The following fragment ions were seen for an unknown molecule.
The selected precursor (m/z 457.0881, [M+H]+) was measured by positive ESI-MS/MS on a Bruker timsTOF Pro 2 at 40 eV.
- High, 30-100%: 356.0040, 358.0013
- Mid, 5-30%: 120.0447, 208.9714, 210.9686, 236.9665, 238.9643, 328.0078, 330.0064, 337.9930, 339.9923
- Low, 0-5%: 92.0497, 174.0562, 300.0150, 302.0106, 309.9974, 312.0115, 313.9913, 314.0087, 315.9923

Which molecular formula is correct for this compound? C21H21BrN4O3. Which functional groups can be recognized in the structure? amide; aniline nitrogen; benzene ring; pyridine; pyrimidine; aryl bromide. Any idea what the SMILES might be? C1(CNC(=O)c2ccccc2NCc2cc(=O)n3cc(Br)ccc3n2)CCCO1.
